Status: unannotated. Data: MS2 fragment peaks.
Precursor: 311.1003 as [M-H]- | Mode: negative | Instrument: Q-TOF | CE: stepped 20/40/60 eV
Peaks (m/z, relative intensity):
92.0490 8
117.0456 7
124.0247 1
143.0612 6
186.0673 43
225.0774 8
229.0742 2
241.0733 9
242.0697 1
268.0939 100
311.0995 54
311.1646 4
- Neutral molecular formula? C13H12N8O2
- Annotated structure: NC(=O)c1cc(C(=O)NCc2nnn[nH]2)nn1-c1ccccc1
